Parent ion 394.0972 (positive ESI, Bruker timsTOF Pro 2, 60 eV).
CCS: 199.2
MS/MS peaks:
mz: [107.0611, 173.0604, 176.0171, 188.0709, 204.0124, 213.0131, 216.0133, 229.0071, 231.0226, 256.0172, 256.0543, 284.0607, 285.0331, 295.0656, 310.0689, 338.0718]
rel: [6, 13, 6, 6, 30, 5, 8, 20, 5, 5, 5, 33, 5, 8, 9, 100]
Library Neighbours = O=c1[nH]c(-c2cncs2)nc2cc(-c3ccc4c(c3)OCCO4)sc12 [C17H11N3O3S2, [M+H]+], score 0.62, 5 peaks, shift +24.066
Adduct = [M+H]+
Formula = C19H15N5O3S
Fragments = 338.0718 C16H12N5O2S+, 231.0226 C11H7N2O2S+, 229.0071 C11H5N2O2S+
Smiles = c1(-c2cc3nc(-c4nnc(C5CC5)[nH]4)[nH]c(=O)c3s2)ccc2c(c1)OCCO2
